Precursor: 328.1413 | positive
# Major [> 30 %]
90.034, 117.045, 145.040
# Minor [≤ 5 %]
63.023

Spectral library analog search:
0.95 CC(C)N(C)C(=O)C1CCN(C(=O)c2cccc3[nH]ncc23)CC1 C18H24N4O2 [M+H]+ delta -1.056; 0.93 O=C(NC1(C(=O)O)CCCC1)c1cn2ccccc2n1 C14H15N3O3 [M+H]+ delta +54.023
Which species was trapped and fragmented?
[M+H]+
Which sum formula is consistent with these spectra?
C16H17N5O3
Degree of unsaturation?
11
SMILES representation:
Cc1noc(C2CN(C(=O)c3cc4cccnc4[nH]3)CC(C)O2)n1
Molecule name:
(2R,6R)-2-methyl-6-(3-methyl-1,2,4-oxadiazol-5-yl)-4-{1H-pyrrolo[2,3-b]pyridine-2-carbonyl}morpholine
Instrument:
Bruker timsTOF Pro 2
Which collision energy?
60 eV
CCS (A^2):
182.8
